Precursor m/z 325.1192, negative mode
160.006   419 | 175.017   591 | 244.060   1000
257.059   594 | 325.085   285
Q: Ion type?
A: [M-H]-
Q: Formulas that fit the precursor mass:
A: C18H18N2O4 (-0.6 ppm), C13H27ClN2OS2 (+3.5 ppm), C19H19FN2S (+3.6 ppm), C14H25F2O2PS (-5.0 ppm); 28 CHNOPSFCl formulas within 5 ppm
Q: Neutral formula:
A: C18H18N2O4
Q: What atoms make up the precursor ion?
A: C18H17N2O4-
Q: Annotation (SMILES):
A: CC(C)CNC(=O)c1ccc2c(c1)C(=O)N(Cc1ccco1)C2=O
Q: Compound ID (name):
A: 2-(2-furylmethyl)-N-isobutyl-1,3-dioxo-5-isoindolinecarboxamide
Q: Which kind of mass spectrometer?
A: Orbitrap ID-X
Q: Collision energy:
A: NCE 30
